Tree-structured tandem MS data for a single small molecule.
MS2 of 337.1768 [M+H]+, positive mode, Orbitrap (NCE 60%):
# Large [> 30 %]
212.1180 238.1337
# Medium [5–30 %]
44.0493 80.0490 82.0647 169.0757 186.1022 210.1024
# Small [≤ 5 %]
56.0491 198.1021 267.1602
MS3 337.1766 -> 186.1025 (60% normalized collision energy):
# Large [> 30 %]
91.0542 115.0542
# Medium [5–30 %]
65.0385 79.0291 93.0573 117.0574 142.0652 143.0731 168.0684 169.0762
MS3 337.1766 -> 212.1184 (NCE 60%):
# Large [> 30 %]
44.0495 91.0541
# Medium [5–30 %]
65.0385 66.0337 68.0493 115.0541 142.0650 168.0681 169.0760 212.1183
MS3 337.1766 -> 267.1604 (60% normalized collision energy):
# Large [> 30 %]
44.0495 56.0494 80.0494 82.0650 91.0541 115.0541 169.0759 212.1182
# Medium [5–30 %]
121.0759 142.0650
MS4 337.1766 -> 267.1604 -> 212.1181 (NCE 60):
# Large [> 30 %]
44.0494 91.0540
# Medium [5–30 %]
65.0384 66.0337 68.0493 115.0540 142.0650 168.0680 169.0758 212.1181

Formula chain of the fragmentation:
C18H21N6O+ -(C7H9N3O)-> C11H12N3+
C18H21N6O+ -(C5H7N3O)-> C13H14N3+
C18H21N6O+ -(C2H2N2O)-> C16H19N4+ -(C3H5N)-> C13H14N3+
FORMULA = C18H20N6O
SMILES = Cc1ccccc1-c1ccc(N2CCN(Cc3nnco3)CC2)nn1
